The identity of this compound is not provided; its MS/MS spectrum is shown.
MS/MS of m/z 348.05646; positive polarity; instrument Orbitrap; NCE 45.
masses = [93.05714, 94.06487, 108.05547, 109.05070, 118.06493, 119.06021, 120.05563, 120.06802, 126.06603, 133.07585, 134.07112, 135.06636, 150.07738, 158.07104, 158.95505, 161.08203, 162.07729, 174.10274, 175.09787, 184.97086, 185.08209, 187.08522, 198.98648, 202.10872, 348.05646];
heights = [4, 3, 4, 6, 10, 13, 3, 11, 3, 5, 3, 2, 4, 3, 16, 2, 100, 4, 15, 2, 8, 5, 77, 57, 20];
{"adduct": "[M+H]+", "neutral_mass": "347.0494", "fragments": "202.10872 C10H12N5+, 198.98648 C7H8BrN2+, 162.07729 C7H8N5+, 158.95505 C4H4BrN2+, 119.06021 C7H7N2+", "formula": "C13H14BrN7", "groups": "pyrazole; pyrimidine; aryl bromide", "smiles": "Cc1cc(N2CC(Cn3cc(Br)cn3)C2)n2ncnc2n1"}
